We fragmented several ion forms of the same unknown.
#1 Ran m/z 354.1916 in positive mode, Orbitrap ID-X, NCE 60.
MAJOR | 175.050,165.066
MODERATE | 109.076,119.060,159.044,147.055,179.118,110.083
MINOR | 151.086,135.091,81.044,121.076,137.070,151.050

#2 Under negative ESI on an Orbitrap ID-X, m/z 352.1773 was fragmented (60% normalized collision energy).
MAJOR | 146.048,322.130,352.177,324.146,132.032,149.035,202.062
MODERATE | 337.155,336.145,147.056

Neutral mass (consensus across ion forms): 353.1843 from 354.1916 as [M+H]+, 353.1846 from 352.1773 as [M-H]-
1. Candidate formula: C19H23N5O2
2. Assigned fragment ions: from the [M-H]- precursor, 337.155 C18H19N5O2-, 336.145 C18H18N5O2-, 324.146 C17H18N5O2-, 322.130 C17H16N5O2-, 202.062 C10H8N3O2-
3. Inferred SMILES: CCn1cc(C2CCN(C(=O)c3ccc4[nH]c(=O)n(C)c4c3)CC2)cn1
